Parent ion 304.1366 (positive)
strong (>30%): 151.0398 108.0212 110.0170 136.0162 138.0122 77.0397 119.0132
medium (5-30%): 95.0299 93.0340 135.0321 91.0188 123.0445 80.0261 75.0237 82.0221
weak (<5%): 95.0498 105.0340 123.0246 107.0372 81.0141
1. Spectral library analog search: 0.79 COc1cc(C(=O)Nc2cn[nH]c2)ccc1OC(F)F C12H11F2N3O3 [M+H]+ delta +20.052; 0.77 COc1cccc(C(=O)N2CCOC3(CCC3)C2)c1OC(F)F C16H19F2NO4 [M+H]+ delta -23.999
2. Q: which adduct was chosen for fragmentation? [M+H]+
3. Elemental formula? C14H19F2NO4
4. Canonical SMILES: COc1cccc(C(=O)NC(CO)C(C)C)c1OC(F)F
5. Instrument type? Bruker timsTOF Pro 2
6. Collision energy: 60 eV
